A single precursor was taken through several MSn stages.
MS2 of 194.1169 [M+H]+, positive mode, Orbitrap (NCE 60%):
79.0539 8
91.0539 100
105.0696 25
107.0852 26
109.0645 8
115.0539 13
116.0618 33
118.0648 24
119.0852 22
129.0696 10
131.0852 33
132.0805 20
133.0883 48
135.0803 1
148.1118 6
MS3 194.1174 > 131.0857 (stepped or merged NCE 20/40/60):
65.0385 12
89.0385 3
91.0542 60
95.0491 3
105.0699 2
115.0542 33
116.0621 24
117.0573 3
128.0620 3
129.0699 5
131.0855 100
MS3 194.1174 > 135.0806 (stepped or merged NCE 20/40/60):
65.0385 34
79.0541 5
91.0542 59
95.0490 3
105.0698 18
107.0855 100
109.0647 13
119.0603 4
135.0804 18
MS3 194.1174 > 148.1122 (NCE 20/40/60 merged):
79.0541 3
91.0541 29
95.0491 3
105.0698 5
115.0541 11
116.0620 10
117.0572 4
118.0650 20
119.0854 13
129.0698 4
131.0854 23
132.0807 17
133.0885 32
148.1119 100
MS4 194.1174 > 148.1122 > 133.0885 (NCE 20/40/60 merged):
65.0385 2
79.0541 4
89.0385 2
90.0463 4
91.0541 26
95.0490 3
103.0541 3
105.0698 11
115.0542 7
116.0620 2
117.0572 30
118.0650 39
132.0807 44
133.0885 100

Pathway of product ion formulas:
C11H16NO2+ -(CH5NO2)-> C10H11+
C11H16NO2+ -(C2H5NO)-> C9H11O+
C11H16NO2+ -(CH2O2)-> C10H14N+ -(CH3)-> C9H11N+
Give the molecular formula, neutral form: C11H15NO2. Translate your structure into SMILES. Cc1ccc(CC(N)C(=O)O)cc1C.
